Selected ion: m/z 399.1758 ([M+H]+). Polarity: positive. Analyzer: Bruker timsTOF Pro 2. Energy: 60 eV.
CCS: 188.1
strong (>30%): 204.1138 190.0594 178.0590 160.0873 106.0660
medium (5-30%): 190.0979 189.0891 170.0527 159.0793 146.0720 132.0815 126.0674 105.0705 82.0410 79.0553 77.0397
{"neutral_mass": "398.1678", "precursor_ion": "C17H22F3N6O2+", "fragments": "190.0979 C10H12N3O+, 190.0594 C7H7F3N3+, 178.0590 C6H7F3N3+, 170.0527 C7H6F2N3+, 160.0873 C9H10N3+", "formula": "C17H21F3N6O2", "rdbe": "9", "groups": "alcohol; aniline nitrogen; trifluoromethyl", "smiles": "Cc1cc(C(F)(F)F)c(NCC2CC(c3nnc4n3CCOC4)CC2O)nn1"}
